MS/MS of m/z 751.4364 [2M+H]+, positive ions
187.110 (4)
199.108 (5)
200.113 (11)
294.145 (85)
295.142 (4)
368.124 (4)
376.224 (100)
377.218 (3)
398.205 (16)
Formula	C20H29N3O4
Smiles	O=C(O)CC1CCCN(C(=O)NCc2ccc(OC3CCCCC3)nc2)C1
Instrument	Bruker timsTOF Pro 2
Collision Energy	40 eV
Ccs	268.4
